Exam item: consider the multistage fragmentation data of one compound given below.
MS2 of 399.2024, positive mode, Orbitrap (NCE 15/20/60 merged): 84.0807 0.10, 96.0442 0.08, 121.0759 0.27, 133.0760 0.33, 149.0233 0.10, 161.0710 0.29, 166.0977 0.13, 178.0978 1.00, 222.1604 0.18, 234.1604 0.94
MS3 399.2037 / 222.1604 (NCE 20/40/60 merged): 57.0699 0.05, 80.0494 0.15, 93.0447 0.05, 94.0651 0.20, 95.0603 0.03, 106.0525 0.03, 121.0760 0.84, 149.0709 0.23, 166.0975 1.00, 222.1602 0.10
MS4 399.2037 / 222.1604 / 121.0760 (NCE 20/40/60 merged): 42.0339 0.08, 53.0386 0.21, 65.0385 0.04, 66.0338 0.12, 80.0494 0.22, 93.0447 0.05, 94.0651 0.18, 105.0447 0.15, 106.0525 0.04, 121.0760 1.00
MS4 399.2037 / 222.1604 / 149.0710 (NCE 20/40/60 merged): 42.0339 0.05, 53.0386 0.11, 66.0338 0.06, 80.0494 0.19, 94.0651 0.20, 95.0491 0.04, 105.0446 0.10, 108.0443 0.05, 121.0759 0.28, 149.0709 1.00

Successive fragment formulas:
C21H27N4O4+, minus C9H7NO3 gives C12H20N3O+, minus C5H11NO gives C7H9N2+
C21H27N4O4+, minus C9H7NO3 gives C12H20N3O+, minus C4H11N gives C8H9N2O+
By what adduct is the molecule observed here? [M+H]+
So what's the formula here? C21H26N4O4
Report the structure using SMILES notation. C1(c2cnn(C)c2)C(CNC(=O)c2cccc(C(=O)O)c2)CC(=O)N1C(C)(C)C
